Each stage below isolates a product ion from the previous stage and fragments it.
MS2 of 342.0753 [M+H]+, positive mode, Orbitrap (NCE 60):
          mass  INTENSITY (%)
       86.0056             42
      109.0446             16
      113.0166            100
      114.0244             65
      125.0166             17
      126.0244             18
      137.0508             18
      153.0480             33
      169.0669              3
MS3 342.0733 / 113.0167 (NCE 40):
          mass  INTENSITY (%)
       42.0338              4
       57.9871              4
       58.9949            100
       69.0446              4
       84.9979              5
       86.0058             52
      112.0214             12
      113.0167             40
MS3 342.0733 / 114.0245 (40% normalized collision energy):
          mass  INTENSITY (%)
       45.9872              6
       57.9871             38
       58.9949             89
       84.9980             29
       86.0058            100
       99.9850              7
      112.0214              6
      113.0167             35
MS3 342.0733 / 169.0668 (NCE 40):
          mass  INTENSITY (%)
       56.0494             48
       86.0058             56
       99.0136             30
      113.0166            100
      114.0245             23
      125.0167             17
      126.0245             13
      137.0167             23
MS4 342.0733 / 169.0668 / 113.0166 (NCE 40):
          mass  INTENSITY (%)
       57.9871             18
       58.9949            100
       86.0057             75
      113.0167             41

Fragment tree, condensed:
C14H17FN3O2S2+, minus C10H12FNO2S gives C4H5N2S+
C14H17FN3O2S2+, minus C10H11FNO2S gives C4H6N2S+
C14H17FN3O2S2+, minus C7H6FO2S gives C7H11N3S+, minus C3H6N gives C4H5N2S+
Question: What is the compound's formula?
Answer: C14H16FN3O2S2
Question: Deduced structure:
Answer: Cc1cc(S(=O)(=O)NC2CCN(c3nccs3)C2)ccc1F
